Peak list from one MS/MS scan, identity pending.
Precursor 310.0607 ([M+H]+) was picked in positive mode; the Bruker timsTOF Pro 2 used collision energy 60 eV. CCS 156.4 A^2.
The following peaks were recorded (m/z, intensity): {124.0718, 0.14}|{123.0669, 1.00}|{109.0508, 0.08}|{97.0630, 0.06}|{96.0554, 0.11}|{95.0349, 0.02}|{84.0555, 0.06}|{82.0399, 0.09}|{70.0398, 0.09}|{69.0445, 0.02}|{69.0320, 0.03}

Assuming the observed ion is [M+H]+, M is 310.0607 - 1.0073 = 309.0534 Da.
Mass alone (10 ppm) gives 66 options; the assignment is C11H11N5O4S, error +0.8 ppm, RDBE 9.
Interpreting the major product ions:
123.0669 C5H7N4+, loss of C6H5NO4S
109.0508 C4H5N4+, loss of C7H7NO4S
96.0554 C4H6N3+, loss of C7H6N2O4S
84.0555 C3H6N3+, loss of C8H6N2O4S
82.0399 C3H4N3+, loss of C8H8N2O4S
70.0398 C2H4N3+, loss of C9H8N2O4S
The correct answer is 4-(2-nitrobenzenesulfonyl)-4H,5H,6H,7H-[1,2,4]triazolo[1,5-a]pyrimidine, C11H11N5O4S, SMILES O=S(=O)(c1ccccc1[N+](=O)[O-])N1CCCn2ncnc21.
